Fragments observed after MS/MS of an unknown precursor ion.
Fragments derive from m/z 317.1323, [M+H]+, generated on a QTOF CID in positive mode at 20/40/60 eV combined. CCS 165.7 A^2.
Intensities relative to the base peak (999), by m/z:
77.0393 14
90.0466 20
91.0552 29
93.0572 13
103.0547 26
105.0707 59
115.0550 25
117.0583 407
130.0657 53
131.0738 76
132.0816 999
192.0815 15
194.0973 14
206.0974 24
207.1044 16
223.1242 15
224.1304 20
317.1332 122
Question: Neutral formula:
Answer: C17H20N2O2S
Question: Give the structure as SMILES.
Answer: C1NCc2ccc(CNc3ccccc3S(=O)(=O)CC)cc21
Question: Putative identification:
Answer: N-[(2,3-dihydro-1H-isoindol-5-yl)methyl]-2-(ethanesulfonyl)aniline
